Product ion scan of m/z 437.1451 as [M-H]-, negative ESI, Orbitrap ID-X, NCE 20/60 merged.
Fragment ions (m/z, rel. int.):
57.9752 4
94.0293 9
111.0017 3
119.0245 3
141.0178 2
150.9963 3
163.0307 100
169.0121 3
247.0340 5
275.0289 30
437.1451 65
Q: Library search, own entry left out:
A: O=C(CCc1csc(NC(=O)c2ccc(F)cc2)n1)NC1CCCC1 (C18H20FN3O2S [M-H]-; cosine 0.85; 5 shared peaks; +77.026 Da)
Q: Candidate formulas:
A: C23H23FN4O2S (-0.5 ppm), C17H22F4N4O5 (-0.6 ppm), C15H33ClFN2O5PS (+0.8 ppm), C16H29F3O8S (-2.6 ppm); 116 CHNOPSFCl formulas within 5 ppm
Q: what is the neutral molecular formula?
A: C23H23FN4O2S
Q: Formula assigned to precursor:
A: C23H22FN4O2S-
Q: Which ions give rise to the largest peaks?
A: 150.9963 C6H3N2OS-, 111.0017 C4H3N2S-, 94.0293 C5H4NO-
Q: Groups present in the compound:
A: amide, aniline nitrogen, benzene ring, piperazine, thiazole, aryl fluoride
Q: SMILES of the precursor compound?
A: O=C(Nc1nc(CCC(=O)N2CCN(c3ccccc3)CC2)cs1)c1ccc(F)cc1
